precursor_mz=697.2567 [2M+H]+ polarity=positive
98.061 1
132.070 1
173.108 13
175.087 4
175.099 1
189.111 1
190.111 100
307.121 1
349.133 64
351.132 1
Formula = C16H20N4O3S
Smiles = CCn1cc(S(=O)(=O)N2CCCc3cccc(NC(C)=O)c32)cn1
Name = N-{1-[(1-ethyl-1H-pyrazol-4-yl)sulfonyl]-1,2,3,4-tetrahydroquinolin-8-yl}acetamide
Instrument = Bruker timsTOF Pro 2
Collision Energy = 20/40/60 eV combined
Ccs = 261.0
